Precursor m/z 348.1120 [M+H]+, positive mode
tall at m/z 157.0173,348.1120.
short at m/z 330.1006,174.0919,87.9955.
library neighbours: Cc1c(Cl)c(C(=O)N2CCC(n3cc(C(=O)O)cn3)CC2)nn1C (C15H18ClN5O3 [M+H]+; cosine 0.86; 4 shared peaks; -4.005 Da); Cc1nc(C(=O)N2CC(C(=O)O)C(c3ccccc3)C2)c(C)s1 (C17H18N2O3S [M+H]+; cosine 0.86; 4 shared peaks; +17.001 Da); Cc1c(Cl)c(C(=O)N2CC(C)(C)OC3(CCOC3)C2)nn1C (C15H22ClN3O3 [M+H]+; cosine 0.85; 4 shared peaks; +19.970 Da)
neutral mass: 347.1037
candidate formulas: C12H21ClF3N3OS (+0.4 ppm), C17H18ClN3O3 (+3.0 ppm), C13H22ClF3NO2P (+5.3 ppm), C13H22N3O4PS (-6.2 ppm); 83 CHNOPSFCl formulas within 10 ppm
formula: C17H18ClN3O3
fragments: 330.1006 C17H17ClN3O2+; 157.0173 C6H6ClN2O+
neutral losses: H2O (water) to 330.1006
smiles: Cc1c(Cl)c(C(=O)N2CC(C(=O)O)C(c3ccccc3)C2)nn1C
instrument: Bruker timsTOF Pro 2
collision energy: stepped 20/40/60 eV
ccs: 267.1
